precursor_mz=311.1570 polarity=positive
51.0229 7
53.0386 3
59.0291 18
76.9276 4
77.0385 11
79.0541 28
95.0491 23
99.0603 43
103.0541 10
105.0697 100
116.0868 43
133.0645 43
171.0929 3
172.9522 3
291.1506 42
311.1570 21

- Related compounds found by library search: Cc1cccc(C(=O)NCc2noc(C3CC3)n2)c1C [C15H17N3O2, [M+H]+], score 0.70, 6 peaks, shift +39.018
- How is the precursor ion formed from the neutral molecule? [M+H]+
- Deduce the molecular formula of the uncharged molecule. C16H20F2N2O2
- Peak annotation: 133.0645 C9H9O+, 116.0868 C6H11FN+, 105.0697 C8H9+
- Do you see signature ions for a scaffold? 77.0385 = phenyl
- Enter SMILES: O=C(NCc1ccc2c(c1)COC2)NC1CCC(F)(F)CC1
- Which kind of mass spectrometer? Orbitrap ID-X, MSn scans merged into one pseudo-MS2
- CE: NCE 20/30/40/60 merged
